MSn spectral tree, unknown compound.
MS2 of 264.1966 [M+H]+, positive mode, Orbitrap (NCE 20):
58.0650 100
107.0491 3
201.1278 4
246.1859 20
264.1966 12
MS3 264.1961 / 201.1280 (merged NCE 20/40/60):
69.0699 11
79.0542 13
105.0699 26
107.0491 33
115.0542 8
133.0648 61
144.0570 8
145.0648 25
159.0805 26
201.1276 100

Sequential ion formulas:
C16H26NO2+, minus C2H9NO gives C14H17O+
Chemical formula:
C16H25NO2
Top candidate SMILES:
CN(C)CC(c1ccc(O)cc1)C1(O)CCCCC1
Proposed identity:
Desvenlafaxine
